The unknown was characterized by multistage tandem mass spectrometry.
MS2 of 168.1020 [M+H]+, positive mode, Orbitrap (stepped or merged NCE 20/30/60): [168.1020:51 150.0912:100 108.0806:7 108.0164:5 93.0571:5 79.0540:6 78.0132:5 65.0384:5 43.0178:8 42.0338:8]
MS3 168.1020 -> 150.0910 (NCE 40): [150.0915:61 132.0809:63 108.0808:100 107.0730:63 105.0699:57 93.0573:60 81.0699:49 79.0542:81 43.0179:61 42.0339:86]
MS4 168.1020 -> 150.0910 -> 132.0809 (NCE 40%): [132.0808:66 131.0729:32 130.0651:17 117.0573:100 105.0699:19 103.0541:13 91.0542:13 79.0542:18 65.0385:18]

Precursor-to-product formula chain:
C9H14NO2+ -(H2O)-> C9H12NO+ -(H2O)-> C9H10N+
Formula: C9H13NO2
Smiles: CC(=O)C1=C(C)NC(C)CC1=O
